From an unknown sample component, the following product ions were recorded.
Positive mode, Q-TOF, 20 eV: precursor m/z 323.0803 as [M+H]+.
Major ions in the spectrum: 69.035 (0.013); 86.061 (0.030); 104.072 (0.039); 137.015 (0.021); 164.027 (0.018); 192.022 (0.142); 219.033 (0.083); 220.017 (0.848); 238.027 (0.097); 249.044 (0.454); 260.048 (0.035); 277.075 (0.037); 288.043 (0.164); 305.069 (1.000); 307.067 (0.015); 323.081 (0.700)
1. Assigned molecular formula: C15H15ClN2O4
2. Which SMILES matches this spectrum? CC(CNC(=O)Cc1coc(-c2ccc(Cl)cc2)n1)C(=O)O
